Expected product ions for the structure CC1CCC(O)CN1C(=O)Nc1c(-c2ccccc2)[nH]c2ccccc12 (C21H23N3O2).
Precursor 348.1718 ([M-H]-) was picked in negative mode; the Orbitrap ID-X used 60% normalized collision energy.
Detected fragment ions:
Minor, <5%	84.0449 [C4H6NO-]	94.0657 [C6H8N-]	112.0763 [C6H10NO-]	127.0295 [C8H3N2-]	146.0241	232.0634 [C15H8N2O-]
Intermediate, 5-30%	204.0685	206.0841 [C14H10N2-]	207.0919 [C14H11N2-]
Dominant, >30%	102.0344	205.0763 [C14H9N2-]	233.0713 [C15H9N2O-]
